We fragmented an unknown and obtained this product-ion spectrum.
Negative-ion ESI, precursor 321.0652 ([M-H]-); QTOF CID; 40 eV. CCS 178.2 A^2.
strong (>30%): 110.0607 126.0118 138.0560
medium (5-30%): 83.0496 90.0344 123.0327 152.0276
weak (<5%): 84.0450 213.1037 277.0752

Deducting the [M-H]- adduct from the precursor gives 321.0652 + 1.0073 = 322.0725 Da.
Against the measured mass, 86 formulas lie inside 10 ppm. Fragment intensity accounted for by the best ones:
C15H15ClN2O4 +1.4 ppm, 100%
C14H15N2O5P +1.9 ppm, 100%
C13H14N4O4S -3.4 ppm, 100%
Fragments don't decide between C15H15ClN2O4 and C14H15N2O5P here. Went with C15H15ClN2O4 (+1.4 ppm, RDBE 9).
Here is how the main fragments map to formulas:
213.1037 C13H13N2O-, loss of C2HClO3
152.0276 C8H7ClN-, loss of C7H7NO4
138.0560 C7H8NO2-, loss of C8H6ClNO2
126.0118 C6H5ClN-, loss of C9H9NO4
110.0607 C6H8NO-, loss of C9H6ClNO3
90.0344 C6H4N-, loss of C9H10ClNO4
Pieces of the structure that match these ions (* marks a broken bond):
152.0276 *CCN(*)c1ccccc1Cl
126.0118 *N(*)c1ccccc1Cl
Which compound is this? 1-{[1-(2-chlorophenyl)-2-oxopyrrolidin-3-yl]carbamoyl}cyclopropane-1-carboxylic acid, C15H15ClN2O4, SMILES O=C1C(NC(=O)C2(C(=O)O)CC2)CCN1c1ccccc1Cl.
